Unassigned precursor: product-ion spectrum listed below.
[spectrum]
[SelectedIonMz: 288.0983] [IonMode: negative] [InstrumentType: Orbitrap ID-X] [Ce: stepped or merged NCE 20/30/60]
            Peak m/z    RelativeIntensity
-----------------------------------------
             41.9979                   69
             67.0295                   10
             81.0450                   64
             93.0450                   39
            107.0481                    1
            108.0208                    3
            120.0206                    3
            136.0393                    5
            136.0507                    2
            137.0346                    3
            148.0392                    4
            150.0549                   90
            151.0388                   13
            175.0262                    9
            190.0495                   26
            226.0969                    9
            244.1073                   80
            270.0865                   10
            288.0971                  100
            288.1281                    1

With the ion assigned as [M-H]-, the free molecule has mass 288.0983 + 1.0073 = 289.1056.
The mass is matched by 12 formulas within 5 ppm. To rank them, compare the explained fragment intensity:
C14H15N3O4 -2.4 ppm, 100%
C8H16N7O3P +1.2 ppm, 78%
C9H16ClN7O2 +0.6 ppm, 67%
C12H17F2N3OS -1.6 ppm, 55%
C13H18F2NO2P +4.3 ppm, 39%
C14H15N3O4 (-2.4 ppm, RDBE 9) gives the best fit to the product ions.
Observed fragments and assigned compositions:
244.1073 C13H14N3O2-, loss of carbon dioxide (CO2)
190.0495 C10H8NO3-, loss of C4H6N2O
150.0549 C8H8NO2-, loss of C6H6N2O2
93.0450 C5H5N2-, loss of C9H9NO4
81.0450 C4H5N2-, loss of C10H9NO4
67.0295 C3H3N2-, loss of C11H11NO4
41.9979 CNO-, loss of C13H14N2O3; cyanate
Which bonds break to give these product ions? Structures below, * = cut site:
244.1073 *C(Cc1cnc[nH]1)NC(=O)c1ccc(OC)cc1
150.0549 *NC(=O)c1ccc(OC)cc1
93.0450 *C(*)Cc1cnc[nH]1
81.0450 *Cc1cnc[nH]1
Class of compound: Carboxylic acids and derivatives / Amino acids, peptides, and analogues
Identification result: 3-(1H-imidazol-4-yl)-2-[(4-methoxyphenyl)formamido]propanoic acid (C14H15N3O4) with SMILES COc1ccc(C(=O)NC(Cc2cnc[nH]2)C(=O)O)cc1.
